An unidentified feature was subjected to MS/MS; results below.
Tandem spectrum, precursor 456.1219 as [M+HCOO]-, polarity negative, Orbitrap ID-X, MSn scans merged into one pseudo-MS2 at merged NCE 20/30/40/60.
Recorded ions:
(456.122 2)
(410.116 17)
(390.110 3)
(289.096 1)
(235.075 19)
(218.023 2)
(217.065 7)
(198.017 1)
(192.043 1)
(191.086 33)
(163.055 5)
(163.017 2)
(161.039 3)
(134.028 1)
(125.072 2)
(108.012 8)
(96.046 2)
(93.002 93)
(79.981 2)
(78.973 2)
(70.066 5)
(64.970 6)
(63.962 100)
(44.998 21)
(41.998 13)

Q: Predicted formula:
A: C16H21F4N3O3S
Q: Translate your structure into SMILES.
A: CCS(=O)(=O)N1CCC(NC(=O)NCc2ccc(F)cc2C(F)(F)F)CC1
